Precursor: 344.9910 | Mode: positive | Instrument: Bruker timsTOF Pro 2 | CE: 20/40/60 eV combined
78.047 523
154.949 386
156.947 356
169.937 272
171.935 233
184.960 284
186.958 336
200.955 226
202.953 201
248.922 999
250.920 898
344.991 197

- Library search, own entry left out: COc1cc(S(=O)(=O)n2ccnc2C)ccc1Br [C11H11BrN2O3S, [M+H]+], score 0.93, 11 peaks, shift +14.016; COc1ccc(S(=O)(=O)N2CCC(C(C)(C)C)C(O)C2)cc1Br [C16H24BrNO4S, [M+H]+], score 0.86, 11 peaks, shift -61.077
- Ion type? [M+H]+
- Assigned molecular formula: C12H13BrN2O3S
- Identify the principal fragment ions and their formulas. 248.922 C7H6BrO3S+, 184.960 C7H6BrO+, 169.937 C6H3BrO+, 154.949 C6H4Br+, 78.047 C6H6+
- Structure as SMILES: COc1cc(S(=O)(=O)n2nc(C)cc2C)ccc1Br
- Any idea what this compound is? 1-(4-bromo-3-methoxybenzenesulfonyl)-3,5-dimethyl-1H-pyrazole
